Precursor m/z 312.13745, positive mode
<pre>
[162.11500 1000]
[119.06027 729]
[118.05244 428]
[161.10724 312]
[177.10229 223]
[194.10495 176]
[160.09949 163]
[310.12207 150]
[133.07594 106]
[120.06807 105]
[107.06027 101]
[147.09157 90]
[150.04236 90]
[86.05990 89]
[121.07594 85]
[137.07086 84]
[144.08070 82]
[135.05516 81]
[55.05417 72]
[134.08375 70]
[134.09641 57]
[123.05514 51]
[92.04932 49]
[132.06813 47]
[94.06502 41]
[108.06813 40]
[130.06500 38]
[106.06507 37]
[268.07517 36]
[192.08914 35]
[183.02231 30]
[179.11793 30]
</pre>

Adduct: [M+H]+
Candidate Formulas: C14H21N3O3S (-0.6 ppm), C8H22N7O2PS (+2.7 ppm), C14H19ClFN5 (-3.6 ppm), C11H22FN3O4S (-4.3 ppm); 16 CHNOPSFCl formulas within 5 ppm
Formula: C14H21N3O3S
Smiles: C1CCCN1c1ccc(S(=O)(=O)N2CCOCC2)cc1N
Instrument: Orbitrap ID-X
Collision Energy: 60% (normalized)
